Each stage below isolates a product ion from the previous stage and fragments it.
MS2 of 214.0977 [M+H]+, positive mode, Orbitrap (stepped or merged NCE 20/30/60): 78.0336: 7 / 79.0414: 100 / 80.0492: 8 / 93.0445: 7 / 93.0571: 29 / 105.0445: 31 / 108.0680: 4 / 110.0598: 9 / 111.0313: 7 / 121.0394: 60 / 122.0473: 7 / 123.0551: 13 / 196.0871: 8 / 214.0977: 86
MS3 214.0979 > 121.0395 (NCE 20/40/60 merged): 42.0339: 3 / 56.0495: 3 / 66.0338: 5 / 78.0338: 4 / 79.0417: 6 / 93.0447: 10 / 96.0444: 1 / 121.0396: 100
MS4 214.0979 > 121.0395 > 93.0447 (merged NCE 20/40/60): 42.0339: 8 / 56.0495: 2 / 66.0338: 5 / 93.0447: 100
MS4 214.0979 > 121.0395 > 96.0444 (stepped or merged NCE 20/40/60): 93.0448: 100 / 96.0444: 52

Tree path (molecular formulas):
C12H12N3O+ -(C6H7N)-> C6H5N2O+ -(CO)-> C5H5N2+
From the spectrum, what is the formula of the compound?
C12H11N3O
2D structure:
O=C(NNc1ccccc1)c1ccncc1
